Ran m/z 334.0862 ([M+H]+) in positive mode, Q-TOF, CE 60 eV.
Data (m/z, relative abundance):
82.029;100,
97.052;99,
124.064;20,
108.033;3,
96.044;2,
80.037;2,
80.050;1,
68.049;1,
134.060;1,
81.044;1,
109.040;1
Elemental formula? C15H15N3O4S. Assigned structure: COc1cncc(NS(=O)(=O)c2ccc3c(c2)CCC(=O)N3)c1. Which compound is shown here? N-(5-methoxypyridin-3-yl)-2-oxo-1,2,3,4-tetrahydroquinoline-6-sulfonamide.
